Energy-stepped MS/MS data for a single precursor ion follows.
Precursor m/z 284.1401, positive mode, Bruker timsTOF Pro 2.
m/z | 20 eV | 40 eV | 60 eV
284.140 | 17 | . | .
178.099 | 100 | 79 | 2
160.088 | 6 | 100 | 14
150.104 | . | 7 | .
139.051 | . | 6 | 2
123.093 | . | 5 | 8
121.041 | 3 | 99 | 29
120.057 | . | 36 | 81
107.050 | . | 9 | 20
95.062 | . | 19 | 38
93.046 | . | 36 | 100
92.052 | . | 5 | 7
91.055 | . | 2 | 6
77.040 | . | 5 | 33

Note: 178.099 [C9H12N3O+] is the top peak at low CE, replaced by 93.046 [C5H5N2+] once the energy is high.
State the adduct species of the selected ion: [M+H]+. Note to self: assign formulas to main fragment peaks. 178.099 C9H12N3O+, 160.088 C9H10N3+, 121.041 C6H5N2O+, 120.057 C6H6N3+, 107.050 C7H7O+, 95.062 C5H7N2+, 93.046 C5H5N2+, 77.040 C6H5+. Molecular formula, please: C16H17N3O2. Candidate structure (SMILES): c1(C)ccc(C(=O)N2Cc3ccccc3OC(C)C2)nn1.
